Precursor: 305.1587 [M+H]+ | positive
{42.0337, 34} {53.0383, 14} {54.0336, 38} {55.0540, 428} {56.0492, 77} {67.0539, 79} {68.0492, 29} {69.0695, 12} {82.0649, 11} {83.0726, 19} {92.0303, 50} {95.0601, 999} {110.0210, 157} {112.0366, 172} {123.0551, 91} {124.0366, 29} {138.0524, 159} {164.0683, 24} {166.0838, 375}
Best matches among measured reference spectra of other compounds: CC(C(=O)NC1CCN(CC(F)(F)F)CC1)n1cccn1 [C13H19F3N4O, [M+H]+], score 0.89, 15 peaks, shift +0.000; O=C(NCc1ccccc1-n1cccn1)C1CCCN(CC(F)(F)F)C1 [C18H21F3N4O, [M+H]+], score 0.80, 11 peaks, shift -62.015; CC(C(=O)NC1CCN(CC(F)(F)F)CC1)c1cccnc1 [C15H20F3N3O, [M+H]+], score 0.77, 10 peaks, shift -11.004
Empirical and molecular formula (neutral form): C13H19F3N4O
Which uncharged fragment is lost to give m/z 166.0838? C6H9N3O
Resolved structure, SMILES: C(F)(F)(F)CN1CCC(NC(=O)Cc2cnn(C)c2)CC1
Instrument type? Orbitrap ID-X
Which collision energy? NCE 60%
